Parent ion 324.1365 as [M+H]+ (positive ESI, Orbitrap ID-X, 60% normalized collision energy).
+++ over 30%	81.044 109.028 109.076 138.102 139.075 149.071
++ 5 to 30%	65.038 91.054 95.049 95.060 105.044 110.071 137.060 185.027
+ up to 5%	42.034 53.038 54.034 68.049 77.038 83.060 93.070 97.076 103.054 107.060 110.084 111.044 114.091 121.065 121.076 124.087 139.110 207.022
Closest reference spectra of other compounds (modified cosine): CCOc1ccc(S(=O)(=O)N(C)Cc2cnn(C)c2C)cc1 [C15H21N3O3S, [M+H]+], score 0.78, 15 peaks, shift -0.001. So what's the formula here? C15H21N3O3S. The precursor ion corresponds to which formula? C15H22N3O3S+. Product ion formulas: 185.027 C8H9O3S+, 138.102 C7H12N3+, 110.071 C5H8N3+, 109.076 C6H9N2+, 95.049 C6H7O+, 91.054 C7H7+, 81.044 C4H5N2+, 65.038 C5H5+. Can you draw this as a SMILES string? CCOc1ccc(S(=O)(=O)N(C)Cc2cnn(CC)c2)cc1. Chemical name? 4-ethoxy-N-[(1-ethyl-1H-pyrazol-4-yl)methyl]-N-methylbenzenesulfonamide.
